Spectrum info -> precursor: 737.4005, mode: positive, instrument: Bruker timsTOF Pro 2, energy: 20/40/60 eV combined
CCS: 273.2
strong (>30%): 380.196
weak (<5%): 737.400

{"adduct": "[2M+Na]+", "formula": "C20H27N3O3"}
